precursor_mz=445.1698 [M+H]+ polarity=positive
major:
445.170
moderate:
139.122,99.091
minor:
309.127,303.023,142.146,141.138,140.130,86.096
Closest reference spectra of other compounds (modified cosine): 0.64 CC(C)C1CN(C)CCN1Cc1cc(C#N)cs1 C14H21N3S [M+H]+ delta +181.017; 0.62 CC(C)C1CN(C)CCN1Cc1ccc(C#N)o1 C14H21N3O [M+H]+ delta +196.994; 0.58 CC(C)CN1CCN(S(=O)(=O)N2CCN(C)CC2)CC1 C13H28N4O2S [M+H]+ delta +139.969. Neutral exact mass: 444.1631. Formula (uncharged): C22H25FN4O3S. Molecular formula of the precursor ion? C22H26FN4O3S+. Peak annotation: 142.146 C8H18N2+, 141.138 C8H17N2+, 140.130 C8H16N2+, 139.122 C8H15N2+, 99.091 C5H11N2+. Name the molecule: 1-BUTYL-4-{2-[3-(4-FLUOROPHENYL)-1,2,4-OXADIAZOL-5-YL]BENZENESULFONYL}PIPERAZINE. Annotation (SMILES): CCCCN1CCN(S(=O)(=O)c2ccccc2-c2nc(-c3ccc(F)cc3)no2)CC1. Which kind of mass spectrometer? Orbitrap ID-X. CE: NCE 20.
